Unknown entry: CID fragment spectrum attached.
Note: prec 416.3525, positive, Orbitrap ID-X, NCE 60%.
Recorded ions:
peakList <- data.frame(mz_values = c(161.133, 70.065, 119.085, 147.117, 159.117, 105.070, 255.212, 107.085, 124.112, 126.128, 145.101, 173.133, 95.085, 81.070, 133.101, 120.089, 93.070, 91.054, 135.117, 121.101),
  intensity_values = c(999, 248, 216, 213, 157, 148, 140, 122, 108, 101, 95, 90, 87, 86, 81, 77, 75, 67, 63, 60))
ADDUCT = [M+H]+
PRECURSOR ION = C27H46NO2+
FORMULA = C27H45NO2
RDBE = 6
SMILES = C12(C)CCC(O)CC1CCC1C2CCC2(C)C1CC1OC3(CCC(C)CN3)C(C)C12
NAME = Tomatidine
